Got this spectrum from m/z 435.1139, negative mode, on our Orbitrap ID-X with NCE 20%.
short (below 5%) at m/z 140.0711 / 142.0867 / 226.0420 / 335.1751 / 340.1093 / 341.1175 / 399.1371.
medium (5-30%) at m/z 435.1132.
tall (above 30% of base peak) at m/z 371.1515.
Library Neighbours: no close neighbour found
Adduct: [M-H]-
Neutral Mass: 436.1224
Candidate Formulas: C13H20F4N4O8 (-1.3 ppm), C12H21FN10O3S2 (-2.7 ppm), C21H25ClN2O4S (-2.7 ppm), C14H30ClN2O7PS (+2.7 ppm), C21H24O8S (+4.6 ppm); 137 CHNOPSFCl formulas within 5 ppm
Formula: C21H25ClN2O4S
Fragments: 399.1371 C21H23N2O4S-; 371.1515 C21H24ClN2O2-
Class: Lipids and lipid-like molecules > Fatty Acyls > Fatty acids and conjugates
Name: Tianeptine
Smiles: C1(NCCCCCCC(=O)O)c2ccccc2N(C)S(=O)(=O)c2cc(Cl)ccc21
